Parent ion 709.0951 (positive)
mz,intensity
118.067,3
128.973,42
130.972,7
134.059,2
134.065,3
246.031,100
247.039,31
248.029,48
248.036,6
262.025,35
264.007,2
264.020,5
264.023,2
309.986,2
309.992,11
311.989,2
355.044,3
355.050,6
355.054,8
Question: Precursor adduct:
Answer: [2M+H]+
Question: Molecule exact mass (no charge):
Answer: 354.0441
Question: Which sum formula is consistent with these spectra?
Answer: C15H15ClN2O4S
Question: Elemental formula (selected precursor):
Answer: C30H31Cl2N4O8S2+
Question: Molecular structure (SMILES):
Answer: CN(C)S(=O)(=O)c1ccc2c(c1)CCN2C(=O)c1ccc(Cl)o1
Question: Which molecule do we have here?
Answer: 1-(5-chlorofuran-2-carbonyl)-N,N-dimethyl-2,3-dihydro-1H-indole-5-sulfonamide
Question: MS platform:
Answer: Bruker timsTOF Pro 2
Question: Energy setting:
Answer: 60 eV
Question: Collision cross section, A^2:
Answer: 243.3
